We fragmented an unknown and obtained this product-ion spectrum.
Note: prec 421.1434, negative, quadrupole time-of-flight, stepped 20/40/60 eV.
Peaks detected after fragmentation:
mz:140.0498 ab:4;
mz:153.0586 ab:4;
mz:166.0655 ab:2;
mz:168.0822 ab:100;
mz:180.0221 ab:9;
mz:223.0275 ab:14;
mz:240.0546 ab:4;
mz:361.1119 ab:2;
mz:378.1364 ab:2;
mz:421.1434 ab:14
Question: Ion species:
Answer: [M-H]-
Question: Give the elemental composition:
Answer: C23H23ClN4O2
Question: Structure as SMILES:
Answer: NC(=O)NC(CC(=O)N1CC=C(c2c[nH]c3ccccc23)CC1)c1ccccc1Cl
